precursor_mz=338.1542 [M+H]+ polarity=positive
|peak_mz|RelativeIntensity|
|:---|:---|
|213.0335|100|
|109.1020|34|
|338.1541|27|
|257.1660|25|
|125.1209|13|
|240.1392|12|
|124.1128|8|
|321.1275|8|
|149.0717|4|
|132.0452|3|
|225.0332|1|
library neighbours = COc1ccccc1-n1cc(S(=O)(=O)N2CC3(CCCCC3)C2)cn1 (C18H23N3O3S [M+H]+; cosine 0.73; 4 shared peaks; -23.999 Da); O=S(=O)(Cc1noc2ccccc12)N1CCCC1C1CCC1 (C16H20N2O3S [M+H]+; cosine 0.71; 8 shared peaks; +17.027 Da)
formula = C16H23N3O3S
smiles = NC1(CNS(=O)(=O)Cc2noc3ccccc23)CCCCCC1
instrument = Bruker timsTOF Pro 2
collision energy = 20 eV
